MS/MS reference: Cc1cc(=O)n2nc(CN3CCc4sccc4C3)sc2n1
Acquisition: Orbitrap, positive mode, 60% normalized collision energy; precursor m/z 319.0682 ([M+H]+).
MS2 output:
ms2 = {42.034: 0.40, 94.028: 0.04, 97.010: 0.03, 111.026: 0.03, 123.026: 0.16, 125.042: 0.09, 152.053: 1.00}
